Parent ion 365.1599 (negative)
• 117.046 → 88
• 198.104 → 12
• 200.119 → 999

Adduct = [M-H]-
Candidate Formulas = C18H21F3N4O (+1.2 ppm), C12H23F5N4O3 (-5.1 ppm), C15H22N6O5 (+5.5 ppm), C10H22F4N6O4 (+9.0 ppm); 67 CHNOPSFCl formulas within 10 ppm
Formula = C18H21F3N4O
Fragments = 200.119 C12H14N3-, 117.046 C7H5N2-
Smiles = O=C(NC1CC(C(F)(F)F)C1)N1CCCCC1c1nc2ccccc2[nH]1
Name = 2-(1H-1,3-benzodiazol-2-yl)-N-[3-(trifluoromethyl)cyclobutyl]piperidine-1-carboxamide
Instrument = Bruker timsTOF Pro 2
Collision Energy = 40 eV
Ccs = 184.1
